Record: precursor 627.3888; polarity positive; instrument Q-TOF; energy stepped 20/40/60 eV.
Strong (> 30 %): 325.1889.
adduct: [2M+Na]+
formula: C18H26N2O2
fragments: 325.1889 C18H26N2NaO2+
